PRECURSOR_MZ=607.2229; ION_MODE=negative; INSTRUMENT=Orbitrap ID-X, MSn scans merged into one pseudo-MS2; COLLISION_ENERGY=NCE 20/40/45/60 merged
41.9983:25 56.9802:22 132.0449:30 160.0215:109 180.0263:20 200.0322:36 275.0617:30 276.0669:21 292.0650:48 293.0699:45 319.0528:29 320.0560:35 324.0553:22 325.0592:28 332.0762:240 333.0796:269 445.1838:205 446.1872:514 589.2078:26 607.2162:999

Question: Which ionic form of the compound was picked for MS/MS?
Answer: [M]-
Question: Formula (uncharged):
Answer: C32H32F3N5O2S
Question: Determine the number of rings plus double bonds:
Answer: 18
Question: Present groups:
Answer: amide, tertiary amine, benzene ring, pyridine, piperazine, thiophene, trifluoromethyl
Question: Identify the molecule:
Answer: ALW-II-41-27
Question: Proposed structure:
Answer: CCN1CCN(Cc2ccc(NC(=O)c3ccc(C)c(NC(=O)c4cncc(-c5cccs5)c4)c3)cc2C(F)(F)F)CC1
